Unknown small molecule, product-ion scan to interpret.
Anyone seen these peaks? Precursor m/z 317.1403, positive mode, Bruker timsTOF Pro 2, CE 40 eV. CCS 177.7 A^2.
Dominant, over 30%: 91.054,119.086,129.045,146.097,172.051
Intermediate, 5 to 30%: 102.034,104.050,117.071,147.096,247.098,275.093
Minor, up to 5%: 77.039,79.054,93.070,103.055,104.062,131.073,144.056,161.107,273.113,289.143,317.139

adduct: [M+H]+
formula: C19H16N4O
smiles: CC(C)c1ccc(-c2nn3cnc4ccccc4c3nc2=O)cc1
